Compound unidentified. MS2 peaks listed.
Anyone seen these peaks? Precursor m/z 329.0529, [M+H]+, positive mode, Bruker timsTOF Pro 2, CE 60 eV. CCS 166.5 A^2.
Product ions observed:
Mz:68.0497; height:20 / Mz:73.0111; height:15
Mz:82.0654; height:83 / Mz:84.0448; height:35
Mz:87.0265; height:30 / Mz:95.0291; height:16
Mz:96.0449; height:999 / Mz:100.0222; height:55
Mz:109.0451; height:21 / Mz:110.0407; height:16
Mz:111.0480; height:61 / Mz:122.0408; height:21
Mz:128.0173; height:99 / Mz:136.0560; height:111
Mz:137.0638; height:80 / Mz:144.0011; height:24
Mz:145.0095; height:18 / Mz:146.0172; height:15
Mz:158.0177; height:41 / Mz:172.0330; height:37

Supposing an [M+H]+ ion, M works out to 329.0529 - 1.0073 = 328.0456 Da.
106 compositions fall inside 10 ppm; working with C14H14ClFN2O2S (+2.3 ppm; RDBE 8).
Working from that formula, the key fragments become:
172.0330 C8H8ClFN+, loss of C6H7NO2S
158.0177 C7H6ClFN+, loss of C7H9NO2S
136.0560 C8H7FN+, loss of C6H8ClNO2S
96.0449 C5H6NO+, loss of C9H9ClFNOS
84.0448 C4H6NO+, loss of C10H9ClFNOS
Explained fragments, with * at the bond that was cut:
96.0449 *Cc1cc(C)no1
84.0448 *c1cc(C)no1
Confirmed: Cc1cc(CSC(C)C(=O)Nc2ccc(F)cc2Cl)on1 (C14H14ClFN2O2S).
